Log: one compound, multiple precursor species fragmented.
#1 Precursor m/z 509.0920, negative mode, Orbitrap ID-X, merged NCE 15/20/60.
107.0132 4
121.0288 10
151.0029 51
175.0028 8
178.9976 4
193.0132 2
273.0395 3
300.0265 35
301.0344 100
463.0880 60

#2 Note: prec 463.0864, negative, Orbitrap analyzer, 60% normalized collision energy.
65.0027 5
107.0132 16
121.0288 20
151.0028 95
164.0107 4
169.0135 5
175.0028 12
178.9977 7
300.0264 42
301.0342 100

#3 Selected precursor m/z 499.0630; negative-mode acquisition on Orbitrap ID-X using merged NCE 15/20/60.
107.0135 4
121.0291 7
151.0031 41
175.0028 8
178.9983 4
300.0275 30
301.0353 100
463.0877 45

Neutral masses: 464.0938 from 509.0920 as [M+HCOO]-; 464.0937 from 463.0864 as [M-H]-; 464.0936 from 499.0630 as [M+Cl]-.
FORMULA: C21H20O12
FRAGMENTS: from the [M-H]- precursor, 301.0342 C15H9O7-; 300.0264 C15H8O7-; 175.0028 C9H3O4-; 151.0028 C7H3O4-; 107.0132 C6H3O2-
NP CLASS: Shikimates and Phenylpropanoids; Flavonoids
SMILES: O=c1c(O)c(-c2ccc(O)c(O)c2)oc2cc(OC3OC(CO)C(O)C(O)C3O)cc(O)c12
NAME: Quercimeritrin
REPORTED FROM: Salix purpurea, Salix pentandroides, Salix caprea, Punica granatum and others
